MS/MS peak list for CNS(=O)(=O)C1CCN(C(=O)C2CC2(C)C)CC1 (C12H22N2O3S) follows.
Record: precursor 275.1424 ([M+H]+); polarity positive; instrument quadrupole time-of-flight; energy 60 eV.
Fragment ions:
strong (>30%): 77.0396 [C6H5+] 79.0553 [C6H7+] 84.0818 [C5H10N+] 97.0659 [C6H9O+] 138.0920 [C8H12NO+]
medium (5-30%): 68.0501 [C4H6N+] 69.0711 [C5H9+] 81.0345 [C5H5O+] 82.0663 [C5H8N+] 93.9970 [CH4NO2S+] 96.0450 [C5H6NO+] 138.1293 [C9H16N+]
